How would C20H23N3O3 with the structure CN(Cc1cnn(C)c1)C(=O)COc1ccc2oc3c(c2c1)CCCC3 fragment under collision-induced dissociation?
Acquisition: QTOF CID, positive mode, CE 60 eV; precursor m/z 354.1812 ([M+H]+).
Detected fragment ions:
+++ (30-100%): 95.0607 | ++ (5-30%): 124.0870	171.0807 | + (0-5%): 68.0496	83.0602	91.0545	97.0762	110.0716	115.0547	128.0622	143.0493	160.0521	173.0956	201.0906
CCS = 175.2
